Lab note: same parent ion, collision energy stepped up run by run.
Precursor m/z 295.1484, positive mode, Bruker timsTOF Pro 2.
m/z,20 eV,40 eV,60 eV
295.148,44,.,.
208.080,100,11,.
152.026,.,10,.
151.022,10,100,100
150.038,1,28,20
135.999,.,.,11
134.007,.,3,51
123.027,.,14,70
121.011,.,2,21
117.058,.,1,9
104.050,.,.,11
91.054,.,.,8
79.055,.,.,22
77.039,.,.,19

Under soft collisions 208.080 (C11H14NOS+) leads; under hard collisions 151.022 (C8H7OS+) leads.
{"adduct": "[M+H]+", "fragments": "208.080 C11H14NOS+; 151.022 C8H7OS+; 150.038 C8H8NS+; 135.999 C7H4OS+; 134.007 C7H4NS+; 123.027 C7H7S+; 121.011 C7H5S+; 104.050 C7H6N+", "formula": "C15H22N2O2S", "smiles": "CSc1ccccc1C(=O)NCC(C)N1CCOCC1", "name": "2-(methylsulfanyl)-N-[2-(morpholin-4-yl)propyl]benzamide"}
